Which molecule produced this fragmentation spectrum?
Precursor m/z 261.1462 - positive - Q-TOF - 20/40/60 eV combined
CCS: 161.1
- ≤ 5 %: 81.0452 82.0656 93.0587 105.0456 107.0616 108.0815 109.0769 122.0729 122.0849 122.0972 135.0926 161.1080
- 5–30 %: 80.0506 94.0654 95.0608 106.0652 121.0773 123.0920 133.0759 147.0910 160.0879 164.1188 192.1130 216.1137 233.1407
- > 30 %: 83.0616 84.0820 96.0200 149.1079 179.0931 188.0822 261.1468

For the [M+H]+ case the neutral comes to 261.1462 - 1.0073 = 260.1389 Da.
10 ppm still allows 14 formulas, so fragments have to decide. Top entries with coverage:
C12H16N6O +1.4 ppm, 100%
C9H17FN6O2 -3.0 ppm, 78%
C10H21N4O2P -5.0 ppm, 70%
C11H20N2O5 +6.5 ppm, 72%
Going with C12H16N6O here - most fragments fit it, +1.4 ppm off, RDBE 8.
Reading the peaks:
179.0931 C8H11N4O+, loss of C4H6N2
149.1079 C9H13N2+, loss of C3H4N4O
121.0773 C7H9N2+, loss of C5H8N4O
96.0200 C3H2N3O+, loss of C9H15N3
95.0608 C5H7N2+, loss of C7H10N4O
84.0820 C5H10N+, loss of C7H7N5O; tetrahydropyridinium (piperidine type)
83.0616 C4H7N2+, loss of C8H10N4O
Matched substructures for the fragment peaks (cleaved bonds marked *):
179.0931 *C1CCCCN1C(=O)c1c[nH]nn1
149.1079 *CCCCC(*)c1ccnn1C
121.0773 *CCC(*)c1ccnn1C
96.0200 *C(=O)c1c[nH]nn1
ID: Cn1nccc1C1CCCCN1C(=O)c1c[nH]nn1  FORMULA: C12H16N6O
